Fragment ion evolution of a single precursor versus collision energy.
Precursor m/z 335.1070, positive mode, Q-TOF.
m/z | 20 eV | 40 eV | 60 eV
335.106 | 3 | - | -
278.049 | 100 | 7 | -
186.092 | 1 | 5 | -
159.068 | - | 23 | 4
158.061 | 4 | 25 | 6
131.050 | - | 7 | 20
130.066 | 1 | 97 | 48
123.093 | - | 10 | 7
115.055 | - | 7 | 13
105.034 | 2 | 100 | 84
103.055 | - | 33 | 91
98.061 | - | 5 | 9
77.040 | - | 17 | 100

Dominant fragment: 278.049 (C13H12NO4S+) at low energy, 77.040 (C6H5+) at high energy.
ADDUCT	[M+H]+
FRAGMENTS	278.049 C13H12NO4S+, 159.068 C10H9NO+, 158.061 C10H8NO+, 130.066 C9H8N+, 77.040 C6H5+
FORMULA	C16H18N2O4S
SMILES	CC(C(=O)NC1CC1)S(=O)(=O)Cc1cc(-c2ccccc2)on1
